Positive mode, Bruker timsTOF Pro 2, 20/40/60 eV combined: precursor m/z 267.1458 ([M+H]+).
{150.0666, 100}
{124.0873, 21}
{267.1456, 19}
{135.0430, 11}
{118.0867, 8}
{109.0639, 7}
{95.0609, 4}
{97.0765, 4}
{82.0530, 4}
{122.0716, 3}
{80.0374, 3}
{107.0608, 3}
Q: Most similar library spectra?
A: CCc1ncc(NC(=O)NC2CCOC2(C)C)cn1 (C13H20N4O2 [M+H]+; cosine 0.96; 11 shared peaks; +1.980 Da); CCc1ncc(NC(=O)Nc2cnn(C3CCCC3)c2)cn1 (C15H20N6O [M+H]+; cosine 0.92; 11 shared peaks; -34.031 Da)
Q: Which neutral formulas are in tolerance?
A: C12H18N4O3 (+2.4 ppm), C10H23N2O4P (-3.8 ppm), C11H23ClN2O3 (-4.5 ppm), C11H22O7 (+7.4 ppm), C12H18F4N2 (-7.8 ppm); 11 CHNOPSFCl formulas within 10 ppm
Q: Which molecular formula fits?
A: C12H18N4O3
Q: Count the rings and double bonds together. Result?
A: 6
Q: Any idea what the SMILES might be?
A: CCc1ncc(NC(=O)NC2(CO)CCOC2)cn1
